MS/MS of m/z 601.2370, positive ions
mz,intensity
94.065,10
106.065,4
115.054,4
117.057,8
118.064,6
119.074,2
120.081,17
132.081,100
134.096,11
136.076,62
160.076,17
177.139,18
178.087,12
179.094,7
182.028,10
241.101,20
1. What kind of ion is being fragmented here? [2M+H]+
2. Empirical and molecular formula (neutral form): C13H20N2O4S
3. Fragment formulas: 241.101 C11H17N2O2S+, 160.076 C10H10NO+, 136.076 C8H10NO+, 132.081 C9H10N+, 120.081 C8H10N+
4. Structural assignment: C(=O)(O)CC(C)c1ccc(NS(=O)(=O)N(C)CC)cc1
5. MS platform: Bruker timsTOF Pro 2
6. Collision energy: 60 eV
7. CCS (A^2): 224.7
